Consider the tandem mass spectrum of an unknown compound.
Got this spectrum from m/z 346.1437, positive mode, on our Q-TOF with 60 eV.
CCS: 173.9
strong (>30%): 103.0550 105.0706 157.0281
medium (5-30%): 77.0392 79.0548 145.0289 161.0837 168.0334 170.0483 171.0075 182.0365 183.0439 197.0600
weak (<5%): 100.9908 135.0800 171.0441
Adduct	[M+H]+
Formula	C17H20ClN5O
Smiles	Nc1ncnc(NCC2CC(=O)N(CCc3ccccc3)C2)c1Cl
